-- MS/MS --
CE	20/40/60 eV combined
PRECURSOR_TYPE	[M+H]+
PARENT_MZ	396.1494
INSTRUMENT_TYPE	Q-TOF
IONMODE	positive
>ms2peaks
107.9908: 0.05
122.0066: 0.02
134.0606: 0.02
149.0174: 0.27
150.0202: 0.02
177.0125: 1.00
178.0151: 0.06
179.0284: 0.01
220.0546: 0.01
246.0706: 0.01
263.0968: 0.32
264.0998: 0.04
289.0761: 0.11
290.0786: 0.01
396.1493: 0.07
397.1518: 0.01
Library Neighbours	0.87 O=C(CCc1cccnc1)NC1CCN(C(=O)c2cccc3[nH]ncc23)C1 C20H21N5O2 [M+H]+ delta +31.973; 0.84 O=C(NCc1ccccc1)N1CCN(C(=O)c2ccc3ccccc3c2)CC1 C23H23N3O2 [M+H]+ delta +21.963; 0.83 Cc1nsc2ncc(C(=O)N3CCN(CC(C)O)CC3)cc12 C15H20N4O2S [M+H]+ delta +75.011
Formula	C20H21N5O2S
Smiles	Cc1cccc(NC(=O)N2CCN(C(=O)c3cnc4snc(C)c4c3)CC2)c1
Name	4-{3-methyl-[1,2]thiazolo[5,4-b]pyridine-5-carbonyl}-N-(3-methylphenyl)piperazine-1-carboxamide
